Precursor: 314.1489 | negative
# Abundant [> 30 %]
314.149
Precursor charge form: [M-H]-. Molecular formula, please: C15H20F3N3O. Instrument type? Orbitrap ID-X. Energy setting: 20% (normalized).
